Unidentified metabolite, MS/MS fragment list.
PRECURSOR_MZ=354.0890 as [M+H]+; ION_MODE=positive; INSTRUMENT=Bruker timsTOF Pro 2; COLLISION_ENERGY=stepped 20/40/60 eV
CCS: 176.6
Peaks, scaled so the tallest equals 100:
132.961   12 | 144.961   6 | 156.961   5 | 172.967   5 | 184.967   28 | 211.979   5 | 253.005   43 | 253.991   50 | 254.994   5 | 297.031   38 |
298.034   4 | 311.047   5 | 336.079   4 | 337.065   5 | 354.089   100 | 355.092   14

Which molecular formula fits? C15H17Cl2N5O. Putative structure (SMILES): Cc1nc(C(=O)N2CCNCC2C)nn1-c1c(Cl)cccc1Cl.
